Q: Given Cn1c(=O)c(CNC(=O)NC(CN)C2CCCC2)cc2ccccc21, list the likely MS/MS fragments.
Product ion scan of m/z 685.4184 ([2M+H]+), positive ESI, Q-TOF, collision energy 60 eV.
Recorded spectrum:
172.0763:1000 = C11H10NO+; 129.1393:456 = C7H17N2+; 189.1037:305 = C11H13N2O+; 112.1131:252 = C7H14N+; 95.0863:37 = C7H11+
CCS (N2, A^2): 254.8
